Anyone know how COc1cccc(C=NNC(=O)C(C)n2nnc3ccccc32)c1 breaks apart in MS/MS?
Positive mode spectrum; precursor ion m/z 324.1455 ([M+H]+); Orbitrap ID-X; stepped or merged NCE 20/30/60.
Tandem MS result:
         m/z       height
      44.049         0.07
      55.018         0.08
      91.054         0.09
      94.041         0.09
      95.049         0.12
     109.065         0.22
     117.057         0.05
     120.056         0.59
     125.060         0.21
     134.048         0.05
     134.060         0.26
     135.055         0.07
     136.076         0.09
     146.071         0.06
     149.071         0.18
     151.087         0.15
     177.102         1.00
     205.097         0.77
     324.146         0.57
